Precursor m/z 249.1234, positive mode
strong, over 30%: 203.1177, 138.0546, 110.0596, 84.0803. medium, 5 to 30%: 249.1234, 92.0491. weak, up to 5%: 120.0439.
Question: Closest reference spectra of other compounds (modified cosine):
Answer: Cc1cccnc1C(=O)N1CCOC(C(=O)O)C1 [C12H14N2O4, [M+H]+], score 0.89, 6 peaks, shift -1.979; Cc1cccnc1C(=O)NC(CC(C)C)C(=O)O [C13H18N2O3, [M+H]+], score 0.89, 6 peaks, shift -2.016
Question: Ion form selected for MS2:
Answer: [M+H]+
Question: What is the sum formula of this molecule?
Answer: C13H16N2O3
Question: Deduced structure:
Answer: Cc1cccc(C(=O)N2CCCCC2C(=O)O)n1
Question: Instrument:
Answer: Orbitrap ID-X
Question: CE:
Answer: NCE 30%
